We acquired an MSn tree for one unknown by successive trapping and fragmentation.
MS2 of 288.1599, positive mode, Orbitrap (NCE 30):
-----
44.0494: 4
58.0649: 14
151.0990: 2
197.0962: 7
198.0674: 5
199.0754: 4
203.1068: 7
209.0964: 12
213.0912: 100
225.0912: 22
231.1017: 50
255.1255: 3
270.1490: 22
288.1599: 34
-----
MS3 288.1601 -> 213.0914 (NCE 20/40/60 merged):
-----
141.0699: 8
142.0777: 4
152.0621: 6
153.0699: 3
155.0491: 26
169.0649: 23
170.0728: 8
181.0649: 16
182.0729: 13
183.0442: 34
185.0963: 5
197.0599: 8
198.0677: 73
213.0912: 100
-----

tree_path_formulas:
C17H22NO3+ -(C3H9NO)-> C14H13O2+
{"adduct": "[M+H]+", "formula": "C17H21NO3", "name": "galanthamine", "smiles": "C1CN(C)Cc2ccc(OC)c3c2C12C=CC(O)CC2O3", "reported_from": "Narcissus confusus, Lycoris sanguinea, Lycoris radiata, Leucojum aestivum, among others"}
